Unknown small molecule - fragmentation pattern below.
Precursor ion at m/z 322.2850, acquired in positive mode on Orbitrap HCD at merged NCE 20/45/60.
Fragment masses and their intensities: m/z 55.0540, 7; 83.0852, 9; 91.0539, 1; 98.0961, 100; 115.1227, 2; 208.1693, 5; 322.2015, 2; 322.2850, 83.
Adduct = [M+H]+
Formula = C19H35N3O
Smiles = CC1CN(C)CCN1CC1CCN(C(=O)CC2CCCC2)CC1
